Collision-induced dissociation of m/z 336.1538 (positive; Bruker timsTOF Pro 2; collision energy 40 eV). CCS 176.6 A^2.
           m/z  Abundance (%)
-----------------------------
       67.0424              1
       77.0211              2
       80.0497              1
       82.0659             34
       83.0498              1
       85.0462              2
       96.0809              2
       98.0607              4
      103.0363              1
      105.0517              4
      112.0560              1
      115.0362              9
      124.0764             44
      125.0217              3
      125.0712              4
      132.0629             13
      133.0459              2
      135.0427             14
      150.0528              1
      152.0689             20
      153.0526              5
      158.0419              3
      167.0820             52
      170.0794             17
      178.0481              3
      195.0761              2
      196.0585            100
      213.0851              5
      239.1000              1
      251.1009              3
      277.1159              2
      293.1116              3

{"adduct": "[M+H]+", "neutral_mass": "335.1457", "formula": "C14H20F3N3O3", "fragments": "196.0585 C7H9F3NO2+; 170.0794 C6H11F3NO+; 167.0820 C8H11N2O2+; 152.0689 C6H9F3N+; 82.0659 C5H8N+", "smiles": "Cc1noc(C)c1C(C)NC(=O)N1CCC(O)(C(F)(F)F)CC1"}
